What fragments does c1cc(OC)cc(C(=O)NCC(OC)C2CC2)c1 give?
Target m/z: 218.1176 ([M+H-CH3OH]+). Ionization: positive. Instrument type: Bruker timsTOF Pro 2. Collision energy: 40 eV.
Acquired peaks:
67.054:6[C5H7+] 77.039:99[C6H5+] 79.054:6[C6H7+] 92.026:50[C6H4O+] 107.050:100[C7H7O+] 135.045:59[C8H7O2+]
Ion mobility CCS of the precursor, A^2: 147.6
